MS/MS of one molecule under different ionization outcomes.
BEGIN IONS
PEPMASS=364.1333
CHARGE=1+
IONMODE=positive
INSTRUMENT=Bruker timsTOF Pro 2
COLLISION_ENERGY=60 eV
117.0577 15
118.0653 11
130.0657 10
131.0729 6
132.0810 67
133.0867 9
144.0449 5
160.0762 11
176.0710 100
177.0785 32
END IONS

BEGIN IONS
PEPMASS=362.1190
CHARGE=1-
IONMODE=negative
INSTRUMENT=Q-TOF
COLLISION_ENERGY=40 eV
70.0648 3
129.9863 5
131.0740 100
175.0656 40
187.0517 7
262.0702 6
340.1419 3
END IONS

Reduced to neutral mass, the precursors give 363.1260 from 364.1333 as [M+H]+; 363.1263 from 362.1190 as [M-H]-.
1. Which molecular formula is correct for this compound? C17H21N3O4S
2. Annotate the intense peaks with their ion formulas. from the [M+H]+ precursor, 177.0785 C10H11NO2+; 176.0710 C10H10NO2+; 160.0762 C10H10NO+; 132.0810 C9H10N+; 117.0577 C8H7N+
3. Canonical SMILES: CC(C)Cn1cnc(S(=O)(=O)N2CCCc3cc(C(=O)O)ccc32)c1
